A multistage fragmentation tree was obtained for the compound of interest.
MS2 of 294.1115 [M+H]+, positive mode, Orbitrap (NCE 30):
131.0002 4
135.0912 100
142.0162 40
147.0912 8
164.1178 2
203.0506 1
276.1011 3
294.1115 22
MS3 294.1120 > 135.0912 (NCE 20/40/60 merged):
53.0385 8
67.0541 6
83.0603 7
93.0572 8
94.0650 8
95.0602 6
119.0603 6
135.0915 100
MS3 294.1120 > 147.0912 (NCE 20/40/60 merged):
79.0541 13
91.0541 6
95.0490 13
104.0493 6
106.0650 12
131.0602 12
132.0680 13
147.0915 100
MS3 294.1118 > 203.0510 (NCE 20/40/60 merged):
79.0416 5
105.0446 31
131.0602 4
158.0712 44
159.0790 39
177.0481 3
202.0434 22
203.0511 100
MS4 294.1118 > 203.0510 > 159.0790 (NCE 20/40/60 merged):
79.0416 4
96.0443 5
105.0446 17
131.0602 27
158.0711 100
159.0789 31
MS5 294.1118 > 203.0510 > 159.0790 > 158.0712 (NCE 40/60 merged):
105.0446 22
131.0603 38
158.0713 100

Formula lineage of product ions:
C13H17ClN5O+ -(C5H6ClN3O)-> C8H11N2+
C13H17ClN5O+ -(C4H6ClN3O)-> C9H11N2+
{"formula": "C13H16ClN5O", "smiles": "Cn1nccc1C1(O)CCN(c2ncncc2Cl)CC1"}
